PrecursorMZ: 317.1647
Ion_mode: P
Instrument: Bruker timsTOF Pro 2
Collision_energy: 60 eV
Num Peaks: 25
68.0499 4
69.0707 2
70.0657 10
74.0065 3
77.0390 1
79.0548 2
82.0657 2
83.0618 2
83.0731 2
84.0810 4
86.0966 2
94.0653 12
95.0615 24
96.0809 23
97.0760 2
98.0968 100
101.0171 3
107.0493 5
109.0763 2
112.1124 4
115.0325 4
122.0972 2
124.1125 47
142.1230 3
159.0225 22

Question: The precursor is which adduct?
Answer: [M+H]+
Question: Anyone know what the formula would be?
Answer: C13H24N4O3S
Question: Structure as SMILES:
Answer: Cc1nc(S(=O)(=O)NCC(O)CN2CCCCC2)cn1C
